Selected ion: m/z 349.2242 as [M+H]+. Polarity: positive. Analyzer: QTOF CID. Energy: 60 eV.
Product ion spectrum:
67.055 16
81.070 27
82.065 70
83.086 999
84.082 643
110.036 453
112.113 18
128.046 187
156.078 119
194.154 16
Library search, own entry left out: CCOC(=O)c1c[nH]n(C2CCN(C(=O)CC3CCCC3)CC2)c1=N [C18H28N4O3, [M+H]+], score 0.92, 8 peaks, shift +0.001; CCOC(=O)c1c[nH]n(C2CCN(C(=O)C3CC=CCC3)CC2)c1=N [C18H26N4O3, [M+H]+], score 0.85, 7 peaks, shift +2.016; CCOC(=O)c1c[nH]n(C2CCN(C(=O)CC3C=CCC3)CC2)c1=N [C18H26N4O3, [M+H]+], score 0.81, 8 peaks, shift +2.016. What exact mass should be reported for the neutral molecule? 348.2161. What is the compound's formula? C18H28N4O3. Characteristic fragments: 84.082 = tetrahydropyridinium (piperidine type). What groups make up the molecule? ester; amide; piperidine; pyrazole. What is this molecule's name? ethyl 2-(1-cyclohexanecarbonylpiperidin-4-yl)-3-imino-2,3-dihydro-1H-pyrazole-4-carboxylate. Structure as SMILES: CCOC(=O)c1c[nH]n(C2CCN(C(=O)C3CCCCC3)CC2)c1=N.
